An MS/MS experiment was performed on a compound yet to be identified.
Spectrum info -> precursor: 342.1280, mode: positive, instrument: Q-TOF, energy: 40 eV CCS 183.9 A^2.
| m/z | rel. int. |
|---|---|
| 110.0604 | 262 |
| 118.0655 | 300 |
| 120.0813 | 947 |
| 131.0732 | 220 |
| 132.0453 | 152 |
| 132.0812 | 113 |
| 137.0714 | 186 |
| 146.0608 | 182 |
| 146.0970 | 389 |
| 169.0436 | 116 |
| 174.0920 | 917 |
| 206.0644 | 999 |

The [M+H]+ assignment implies a neutral mass of 342.1280 - 1.0073 = 341.1207 Da.
Within 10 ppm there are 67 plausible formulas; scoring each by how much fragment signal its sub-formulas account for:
C15H20FN3O3S -0.6 ppm, 100%
C9H21FN7O2PS +2.4 ppm, 97%
C18H19N3O2S +2.7 ppm, 100%
C13H20ClN7S +5.2 ppm, 95%
Fragment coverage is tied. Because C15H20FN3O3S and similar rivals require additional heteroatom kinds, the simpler C18H19N3O2S is chosen (+2.7 ppm; RDBE 11).
Fragment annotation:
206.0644 C11H12NOS+, loss of C7H8N2O
174.0920 C11H12NO+, loss of C7H8N2OS
146.0970 C10H12N+, loss of C8H8N2O2S
120.0813 C8H10N+, loss of C10H10N2O2S
118.0655 C8H8N+, loss of C10H12N2O2S
Fragment-to-structure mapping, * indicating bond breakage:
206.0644 *SC1CCN(c2ccc(C)cc2)C1=O
174.0920 *C1CCN(c2ccc(C)cc2)C1=O
120.0813 *CN(*)c1ccc(C)cc1
118.0655 *CN(*)c1ccc(C)cc1
Structure: c1(=O)ccn(C2CC2)c(SC2CCN(c3ccc(C)cc3)C2=O)n1 (C18H19N3O2S).
Exact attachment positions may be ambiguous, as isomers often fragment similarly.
